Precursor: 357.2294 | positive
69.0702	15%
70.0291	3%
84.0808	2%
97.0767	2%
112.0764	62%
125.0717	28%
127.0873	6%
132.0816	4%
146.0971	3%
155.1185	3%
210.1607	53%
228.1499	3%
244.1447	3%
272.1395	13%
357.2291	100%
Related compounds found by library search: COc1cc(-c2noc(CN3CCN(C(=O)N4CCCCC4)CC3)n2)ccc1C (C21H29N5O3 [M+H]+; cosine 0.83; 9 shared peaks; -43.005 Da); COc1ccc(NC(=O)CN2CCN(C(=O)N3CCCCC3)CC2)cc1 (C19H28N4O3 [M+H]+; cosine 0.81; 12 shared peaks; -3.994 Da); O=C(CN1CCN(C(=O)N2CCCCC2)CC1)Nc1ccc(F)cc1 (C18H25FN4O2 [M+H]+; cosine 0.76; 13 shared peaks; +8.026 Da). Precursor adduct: [M+H]+. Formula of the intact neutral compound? C20H28N4O2. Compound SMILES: O=C(N1CCCCC1)N1CCN(CC(=O)N2CCc3ccccc32)CC1. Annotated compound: 1-(2,3-dihydro-1H-indol-1-yl)-2-[4-(piperidine-1-carbonyl)piperazin-1-yl]ethan-1-one. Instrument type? Bruker timsTOF Pro 2. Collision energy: stepped 20/40/60 eV. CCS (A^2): 196.5.
